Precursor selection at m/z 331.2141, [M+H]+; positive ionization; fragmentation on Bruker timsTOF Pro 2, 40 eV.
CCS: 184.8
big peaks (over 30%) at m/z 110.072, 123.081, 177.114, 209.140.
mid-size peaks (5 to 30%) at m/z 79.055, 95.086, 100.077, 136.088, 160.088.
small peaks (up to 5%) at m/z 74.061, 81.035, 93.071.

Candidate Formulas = C11H26N10S (+1.7 ppm), C10H28ClFN8O (+2.9 ppm), C12H28F2N4O4 (-3.1 ppm), C18H26N4O2 (+3.8 ppm); 19 CHNOPSFCl formulas within 10 ppm
Formula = C18H26N4O2
Fragments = 209.140 C10H17N4O+, 123.081 C8H11O+, 110.072 C5H8N3+
Groups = amide; methoxy; pyrrolidine
Smiles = COC1CC(c2nc(C3CC3)n[nH]2)N(C(=O)C=C2CCCCC2)C1
